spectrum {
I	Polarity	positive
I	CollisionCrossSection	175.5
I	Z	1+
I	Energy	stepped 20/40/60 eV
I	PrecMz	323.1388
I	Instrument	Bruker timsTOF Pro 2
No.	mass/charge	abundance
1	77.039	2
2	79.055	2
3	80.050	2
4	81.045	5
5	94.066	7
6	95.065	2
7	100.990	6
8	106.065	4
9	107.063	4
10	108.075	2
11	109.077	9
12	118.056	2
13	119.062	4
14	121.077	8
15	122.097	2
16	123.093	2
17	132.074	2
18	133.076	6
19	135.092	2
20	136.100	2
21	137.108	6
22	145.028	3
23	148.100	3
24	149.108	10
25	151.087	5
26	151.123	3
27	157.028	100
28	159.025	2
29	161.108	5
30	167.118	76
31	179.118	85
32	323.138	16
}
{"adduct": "[M+H]+", "formula": "C14H19ClN6O", "name": "rac-5-chloro-N4-{[(2R,3S)-2-(1-ethyl-1H-pyrazol-4-yl)oxolan-3-yl]methyl}pyrimidine-4,6-diamine", "smiles": "CCn1cc(C2OCCC2CNc2ncnc(N)c2Cl)cn1"}
